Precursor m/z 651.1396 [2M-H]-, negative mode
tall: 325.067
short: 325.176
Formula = C14H15FN2O4S
Instrument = Bruker timsTOF Pro 2
Collision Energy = 20 eV
Ccs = 235.6
